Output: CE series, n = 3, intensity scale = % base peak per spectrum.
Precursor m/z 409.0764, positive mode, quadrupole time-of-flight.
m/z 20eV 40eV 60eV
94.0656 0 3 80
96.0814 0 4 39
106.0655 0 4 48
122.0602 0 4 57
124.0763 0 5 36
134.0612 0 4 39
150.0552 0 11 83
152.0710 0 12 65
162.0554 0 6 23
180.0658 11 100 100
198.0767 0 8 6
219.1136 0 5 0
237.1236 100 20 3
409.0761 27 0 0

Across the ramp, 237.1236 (C12H17N2O3+) is the base peak at the low end and 180.0658 (C9H10NO3+) at the high end.
Adduct: [M+H]+
Fragments: 237.1236 C12H17N2O3+, 180.0658 C9H10NO3+, 162.0554 C9H8NO2+, 152.0710 C8H10NO2+, 150.0552 C8H8NO2+, 134.0612 C8H8NO+, 124.0763 C7H10NO+, 122.0602 C7H8NO+
Formula: C18H21BrN2O4
Smiles: CC(CNC(=O)c1coc(C2CCOCC2)n1)Oc1cccc(Br)c1
